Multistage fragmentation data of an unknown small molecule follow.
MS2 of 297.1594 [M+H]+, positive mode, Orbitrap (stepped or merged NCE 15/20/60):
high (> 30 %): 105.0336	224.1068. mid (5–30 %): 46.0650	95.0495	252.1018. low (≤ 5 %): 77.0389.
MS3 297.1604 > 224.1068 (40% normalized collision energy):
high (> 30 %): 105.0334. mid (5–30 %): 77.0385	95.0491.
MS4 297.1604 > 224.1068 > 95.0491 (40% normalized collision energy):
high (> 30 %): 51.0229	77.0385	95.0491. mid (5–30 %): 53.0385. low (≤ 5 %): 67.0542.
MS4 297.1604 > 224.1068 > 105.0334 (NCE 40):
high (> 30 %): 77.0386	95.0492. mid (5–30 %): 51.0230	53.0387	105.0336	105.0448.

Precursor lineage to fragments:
C18H21N2O2+ -(C3H7NO)-> C15H14NO+ -(C8H9N)-> C7H5O+
{"formula": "C18H20N2O2", "smiles": "C(=O)(NC(Cc1ccccc1)C(=O)NCC)c1ccccc1"}
